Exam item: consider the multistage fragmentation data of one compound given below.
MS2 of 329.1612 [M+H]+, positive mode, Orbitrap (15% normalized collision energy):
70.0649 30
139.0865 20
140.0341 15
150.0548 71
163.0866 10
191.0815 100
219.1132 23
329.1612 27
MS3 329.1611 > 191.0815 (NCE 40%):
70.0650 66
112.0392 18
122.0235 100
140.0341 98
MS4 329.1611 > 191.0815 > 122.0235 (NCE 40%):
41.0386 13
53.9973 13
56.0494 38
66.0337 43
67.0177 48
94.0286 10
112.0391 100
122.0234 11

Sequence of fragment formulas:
C17H21N4O3+ -(C7H10N2O)-> C10H11N2O2+ -(C4H7N)-> C6H4NO2+
{"formula": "C17H20N4O3", "smiles": "C1CC(Oc2ccc(C)nn2)CN1C(=O)c1cccnc1OCC"}
